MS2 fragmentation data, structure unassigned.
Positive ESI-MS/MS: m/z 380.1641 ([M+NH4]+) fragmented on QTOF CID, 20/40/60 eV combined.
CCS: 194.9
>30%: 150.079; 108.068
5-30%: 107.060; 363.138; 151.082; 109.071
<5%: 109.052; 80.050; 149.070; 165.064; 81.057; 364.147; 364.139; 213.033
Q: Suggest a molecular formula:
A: C18H22N2O4S
Q: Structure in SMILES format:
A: COc1ccc(C(C)C)cc1S(=O)(=O)Nc1ccc(NC(C)=O)cc1
Q: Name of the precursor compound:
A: N-{4-[2-methoxy-5-(propan-2-yl)benzenesulfonamido]phenyl}acetamide
